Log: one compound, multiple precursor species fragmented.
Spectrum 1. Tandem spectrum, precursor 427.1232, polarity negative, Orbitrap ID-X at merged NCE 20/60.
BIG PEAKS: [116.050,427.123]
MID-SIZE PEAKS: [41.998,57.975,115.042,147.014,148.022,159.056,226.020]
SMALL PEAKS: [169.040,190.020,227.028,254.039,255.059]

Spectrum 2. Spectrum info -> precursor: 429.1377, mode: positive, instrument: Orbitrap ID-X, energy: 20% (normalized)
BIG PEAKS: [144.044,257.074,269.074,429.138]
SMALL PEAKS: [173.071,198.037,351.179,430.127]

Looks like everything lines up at 428.1305 from 427.1232 as [M-H]-; 428.1304 from 429.1377 as [M+H]+ neutral.
Formula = C24H20N4O2S
Fragments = from the [M+H]+ precursor, 269.074 C15H13N2OS+, 257.074 C14H13N2OS+, 198.037 C12H8NS+, 144.044 C9H6NO+
Name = N-[(6-ETHYL-5-OXO-5,6-DIHYDROPYRIDO[2,3-B][1,5]BENZOTHIAZEPIN-9-YL)METHYL]-1H-INDOLE-4-CARBOXAMIDE
Smiles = CCN1C(=O)c2cccnc2Sc2cc(CNC(=O)c3cccc4[nH]ccc34)ccc21
